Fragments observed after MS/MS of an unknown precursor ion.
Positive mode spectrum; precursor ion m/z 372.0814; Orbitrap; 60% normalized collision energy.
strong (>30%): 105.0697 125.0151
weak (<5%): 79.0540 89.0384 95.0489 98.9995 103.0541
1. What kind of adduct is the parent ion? [M+H]+
2. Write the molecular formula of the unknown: C20H18ClNO2S
3. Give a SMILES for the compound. c1cccc(C(C)NC(=O)c2sccc2OCc2ccc(Cl)cc2)c1
